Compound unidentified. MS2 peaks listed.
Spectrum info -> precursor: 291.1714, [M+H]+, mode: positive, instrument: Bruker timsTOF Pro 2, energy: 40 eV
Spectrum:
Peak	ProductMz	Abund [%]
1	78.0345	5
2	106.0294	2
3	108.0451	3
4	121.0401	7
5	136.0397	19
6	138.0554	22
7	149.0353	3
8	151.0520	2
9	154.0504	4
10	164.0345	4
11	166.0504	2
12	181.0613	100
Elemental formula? C16H22N2O3. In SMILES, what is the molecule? COC(=O)c1cncc(C(=O)NCC2C(C)(C)C2(C)C)c1. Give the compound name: methyl 5-{[(2,2,3,3-tetramethylcyclopropyl)methyl]carbamoyl}pyridine-3-carboxylate.
